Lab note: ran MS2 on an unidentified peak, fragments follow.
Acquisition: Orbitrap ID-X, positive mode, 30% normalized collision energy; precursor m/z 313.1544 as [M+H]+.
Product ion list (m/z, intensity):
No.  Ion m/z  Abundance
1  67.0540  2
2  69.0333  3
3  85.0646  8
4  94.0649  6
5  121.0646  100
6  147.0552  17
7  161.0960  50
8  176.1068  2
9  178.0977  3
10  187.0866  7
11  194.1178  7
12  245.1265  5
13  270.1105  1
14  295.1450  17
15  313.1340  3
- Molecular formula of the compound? C18H20N2O3
- Structural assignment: COc1ccc(CC(C)(O)CNc2nc3ccccc3o2)cc1
